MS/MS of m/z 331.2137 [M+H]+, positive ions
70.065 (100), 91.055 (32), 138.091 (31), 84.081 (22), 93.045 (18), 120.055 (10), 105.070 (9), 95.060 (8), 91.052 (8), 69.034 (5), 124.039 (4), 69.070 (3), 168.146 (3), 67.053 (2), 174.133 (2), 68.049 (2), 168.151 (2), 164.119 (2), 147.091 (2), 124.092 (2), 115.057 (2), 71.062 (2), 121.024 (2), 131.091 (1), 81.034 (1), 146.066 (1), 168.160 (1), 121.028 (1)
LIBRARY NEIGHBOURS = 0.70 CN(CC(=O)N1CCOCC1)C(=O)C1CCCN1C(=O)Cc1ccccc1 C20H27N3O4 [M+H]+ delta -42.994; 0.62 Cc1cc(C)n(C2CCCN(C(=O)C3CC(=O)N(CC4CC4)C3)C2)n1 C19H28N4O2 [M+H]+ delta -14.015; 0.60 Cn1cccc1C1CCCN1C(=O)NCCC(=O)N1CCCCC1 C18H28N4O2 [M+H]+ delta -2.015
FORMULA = C18H26N4O2
FRAGMENTS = 138.091 C8H12NO+; 93.045 C5H5N2+; 91.055 C7H7+; 84.081 C5H10N+; 70.065 C4H8N+
DIAGNOSTIC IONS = 70.065 = pyrrolinium (proline/pyrrolidine immonium)
RDBE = 8
SMILES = Cc1cnn(CC2CCCN2C(=O)C2CC(=O)N(CC3CC3)C2)c1
NAME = 1-(cyclopropylmethyl)-4-{2-[(4-methyl-1H-pyrazol-1-yl)methyl]pyrrolidine-1-carbonyl}pyrrolidin-2-one
INSTRUMENT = Bruker timsTOF Pro 2
COLLISION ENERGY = 60 eV
CCS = 187.1
